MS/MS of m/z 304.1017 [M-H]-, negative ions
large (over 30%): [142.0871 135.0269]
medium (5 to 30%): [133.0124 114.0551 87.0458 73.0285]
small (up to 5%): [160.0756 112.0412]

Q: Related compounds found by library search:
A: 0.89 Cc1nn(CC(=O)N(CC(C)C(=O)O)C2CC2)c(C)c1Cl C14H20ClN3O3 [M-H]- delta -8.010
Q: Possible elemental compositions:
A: C16H19NO3S (+1.4 ppm), C11H19F4NO2S (+5.6 ppm), C10H21F2NO5S (-6.1 ppm); 38 CHNOPSFCl formulas within 10 ppm
Q: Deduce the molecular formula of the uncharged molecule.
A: C16H19NO3S
Q: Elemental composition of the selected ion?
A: C16H18NO3S-
Q: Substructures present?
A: carboxylic acid; amide; thioether; benzene ring
Q: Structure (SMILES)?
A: CC(CN(C(=O)C1CSc2ccccc21)C1CC1)C(=O)O
Q: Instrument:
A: Bruker timsTOF Pro 2
Q: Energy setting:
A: 40 eV
Q: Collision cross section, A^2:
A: 254.0
